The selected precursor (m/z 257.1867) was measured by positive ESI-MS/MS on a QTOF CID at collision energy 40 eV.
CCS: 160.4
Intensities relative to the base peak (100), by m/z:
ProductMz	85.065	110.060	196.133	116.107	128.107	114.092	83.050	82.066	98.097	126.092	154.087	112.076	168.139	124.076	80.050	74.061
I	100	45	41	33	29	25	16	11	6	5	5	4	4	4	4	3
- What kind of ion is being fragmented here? [M+H]+
- What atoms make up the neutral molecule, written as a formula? C13H24N2O3
- So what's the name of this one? 2-ethyl-4-(4-methoxypiperidine-4-carbonyl)morpholine
- Structure, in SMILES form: CCC1CN(C(=O)C2(OC)CCNCC2)CCO1
